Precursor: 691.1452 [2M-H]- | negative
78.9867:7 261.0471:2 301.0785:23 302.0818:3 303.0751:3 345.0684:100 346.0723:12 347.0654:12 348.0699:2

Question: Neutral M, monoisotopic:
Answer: 346.0754
Question: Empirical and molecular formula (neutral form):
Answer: C14H19ClN2O4S
Question: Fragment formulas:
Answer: 78.9867 CH3O2S-
Question: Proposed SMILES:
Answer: C1CN(S(C)(=O)=O)C(C)CN1Cc1c(Cl)cccc1C(=O)O
Question: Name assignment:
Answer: 3-chloro-2-{[(3R)-4-methanesulfonyl-3-methylpiperazin-1-yl]methyl}benzoic acid
Question: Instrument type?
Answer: Bruker timsTOF Pro 2
Question: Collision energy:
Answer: 40 eV
Question: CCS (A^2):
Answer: 245.9
